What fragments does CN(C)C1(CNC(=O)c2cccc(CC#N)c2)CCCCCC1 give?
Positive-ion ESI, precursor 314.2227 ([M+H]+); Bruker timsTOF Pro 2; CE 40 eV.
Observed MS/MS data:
strong (>30%): 144.0450
medium (5-30%): 67.0542 109.1016 116.0498 134.0606 161.0715
weak (<5%): 81.0699 91.0545
